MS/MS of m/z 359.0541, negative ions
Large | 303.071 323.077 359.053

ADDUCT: [M+Cl]-
CANDIDATE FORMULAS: C10H19F3O6S (-2.3 ppm), C14H14F2N4OS (-2.9 ppm), C9H17N4O7P (+3.7 ppm); 36 CHNOPSFCl formulas within 5 ppm
FORMULA: C14H14F2N4OS
FRAGMENTS: 323.077 C14H13F2N4OS-; 303.071 C14H12FN4OS-
SMILES: O=C(NC1CN(c2ncnc3ccsc23)C1)C1CC(F)(F)C1
INSTRUMENT: Orbitrap ID-X
COLLISION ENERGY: NCE 20%
